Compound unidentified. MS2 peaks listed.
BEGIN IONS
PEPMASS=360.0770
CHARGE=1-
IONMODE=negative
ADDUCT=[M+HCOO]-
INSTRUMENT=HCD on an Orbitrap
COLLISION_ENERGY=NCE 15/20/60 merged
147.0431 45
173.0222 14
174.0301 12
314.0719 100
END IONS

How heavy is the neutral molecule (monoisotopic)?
315.0790
Assign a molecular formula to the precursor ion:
C15H14N5O4S-
Main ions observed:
314.0719 C14H12N5O2S-
Deduce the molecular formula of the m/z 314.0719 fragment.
C14H12N5O2S-
Neutral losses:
CH2O2 (formic acid from the adduct) to 314.0719
Chemical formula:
C14H13N5O2S
Ring/double-bond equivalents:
11
Which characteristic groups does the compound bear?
amide, methoxy, benzene ring, thiophene
Compound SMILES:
COc1cc(NC(=O)Cc2cccs2)cc(-n2cnnn2)c1
